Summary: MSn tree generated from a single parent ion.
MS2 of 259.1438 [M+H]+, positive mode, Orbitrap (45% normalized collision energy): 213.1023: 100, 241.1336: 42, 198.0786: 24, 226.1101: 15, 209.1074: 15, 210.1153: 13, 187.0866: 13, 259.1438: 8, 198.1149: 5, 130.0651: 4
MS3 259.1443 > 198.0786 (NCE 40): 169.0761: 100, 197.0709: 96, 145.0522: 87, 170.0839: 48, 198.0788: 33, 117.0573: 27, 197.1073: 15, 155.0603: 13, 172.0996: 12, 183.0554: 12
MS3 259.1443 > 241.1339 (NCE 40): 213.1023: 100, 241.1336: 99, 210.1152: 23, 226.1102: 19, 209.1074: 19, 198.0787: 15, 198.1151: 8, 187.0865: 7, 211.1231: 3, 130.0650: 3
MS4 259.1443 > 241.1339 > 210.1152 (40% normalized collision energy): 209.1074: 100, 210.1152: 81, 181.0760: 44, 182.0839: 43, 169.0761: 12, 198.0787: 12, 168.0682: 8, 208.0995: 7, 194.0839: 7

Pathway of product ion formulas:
C15H19N2O2+ -(C3H9O)-> C12H10N2O+
C15H19N2O2+ -(H2O)-> C15H17N2O+ -(CH3O)-> C14H14N2+
Proposed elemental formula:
C15H18N2O2
Structure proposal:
COc1cccc2c(N3CCCC(O)C3)nccc12
